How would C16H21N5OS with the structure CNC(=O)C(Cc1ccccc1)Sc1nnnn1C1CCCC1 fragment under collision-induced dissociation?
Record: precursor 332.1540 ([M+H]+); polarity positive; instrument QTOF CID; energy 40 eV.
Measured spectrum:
>30%: 135.0267
5-30%: 91.0545, 103.0547, 104.0619, 105.0704, 115.0547, 118.0659, 128.0506, 134.0972, 137.0422, 147.0266, 149.0422, 205.0545
<5%: 120.0813, 131.0501, 162.0372, 162.0920
